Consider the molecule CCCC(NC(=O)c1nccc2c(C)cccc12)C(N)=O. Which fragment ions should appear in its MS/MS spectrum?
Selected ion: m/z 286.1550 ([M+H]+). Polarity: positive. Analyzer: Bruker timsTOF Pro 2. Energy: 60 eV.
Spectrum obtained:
strong (>30%): 115.0549 116.0500 140.0507 [C10H6N+] 142.0665 [C10H8N+]
Ion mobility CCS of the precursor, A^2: 166.8
